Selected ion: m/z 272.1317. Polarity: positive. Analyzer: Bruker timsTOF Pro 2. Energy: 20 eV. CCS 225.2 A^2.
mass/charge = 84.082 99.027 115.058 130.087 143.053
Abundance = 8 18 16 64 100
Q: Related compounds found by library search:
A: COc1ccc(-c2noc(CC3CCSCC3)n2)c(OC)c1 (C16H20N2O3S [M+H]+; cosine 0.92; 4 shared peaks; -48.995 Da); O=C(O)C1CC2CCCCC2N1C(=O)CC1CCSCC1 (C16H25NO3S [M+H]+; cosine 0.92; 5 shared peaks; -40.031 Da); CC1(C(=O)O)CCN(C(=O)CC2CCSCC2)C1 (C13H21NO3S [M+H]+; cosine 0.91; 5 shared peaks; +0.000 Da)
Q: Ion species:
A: [M+H]+
Q: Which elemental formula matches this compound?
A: C13H21NO3S
Q: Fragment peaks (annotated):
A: 143.053 C7H11OS+; 130.087 C6H12NO2+; 115.058 C6H11S+; 99.027 C5H7S+; 84.082 C5H10N+
Q: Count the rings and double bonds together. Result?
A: 4
Q: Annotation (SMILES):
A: C1(C(=O)O)CCCCN1C(=O)CC1CCSCC1
